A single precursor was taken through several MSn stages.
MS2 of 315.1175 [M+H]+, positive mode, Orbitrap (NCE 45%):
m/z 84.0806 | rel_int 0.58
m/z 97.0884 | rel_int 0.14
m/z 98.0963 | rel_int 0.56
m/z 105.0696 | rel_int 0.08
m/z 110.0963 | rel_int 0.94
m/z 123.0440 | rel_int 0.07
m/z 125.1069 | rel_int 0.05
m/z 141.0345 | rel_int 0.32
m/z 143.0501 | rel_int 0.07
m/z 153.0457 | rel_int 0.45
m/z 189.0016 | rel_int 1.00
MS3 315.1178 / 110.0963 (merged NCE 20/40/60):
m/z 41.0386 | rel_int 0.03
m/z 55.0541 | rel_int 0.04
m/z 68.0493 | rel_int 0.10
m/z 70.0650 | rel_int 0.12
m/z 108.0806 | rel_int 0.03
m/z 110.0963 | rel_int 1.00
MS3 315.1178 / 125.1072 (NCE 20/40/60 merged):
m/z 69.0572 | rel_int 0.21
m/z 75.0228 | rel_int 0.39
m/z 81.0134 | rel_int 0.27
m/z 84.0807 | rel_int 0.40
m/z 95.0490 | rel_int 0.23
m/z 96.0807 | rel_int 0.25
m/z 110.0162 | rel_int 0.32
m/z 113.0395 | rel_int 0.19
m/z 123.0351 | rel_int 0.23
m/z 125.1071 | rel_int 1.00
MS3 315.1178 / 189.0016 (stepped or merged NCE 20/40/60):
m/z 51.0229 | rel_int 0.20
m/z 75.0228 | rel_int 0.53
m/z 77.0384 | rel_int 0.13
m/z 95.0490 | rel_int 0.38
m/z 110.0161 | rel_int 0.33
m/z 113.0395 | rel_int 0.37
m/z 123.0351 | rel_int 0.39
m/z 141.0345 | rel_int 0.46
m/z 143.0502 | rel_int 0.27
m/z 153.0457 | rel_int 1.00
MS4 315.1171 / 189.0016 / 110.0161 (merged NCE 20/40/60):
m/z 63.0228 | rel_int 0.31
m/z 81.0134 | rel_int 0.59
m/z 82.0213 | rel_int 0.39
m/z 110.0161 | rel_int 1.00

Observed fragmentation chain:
C14H20FN2O3S+, minus C7H8FNO3S gives C7H12N+
C14H20FN2O3S+, minus C7H7FO3S gives C7H13N2+
C14H20FN2O3S+, minus C7H14N2 gives C7H6FO3S+, minus CH3O2S gives C6H3FO+
Formula: C14H19FN2O3S. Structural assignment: COc1ccc(S(=O)(=O)N2CC(N3CCCC3)C2)cc1F.
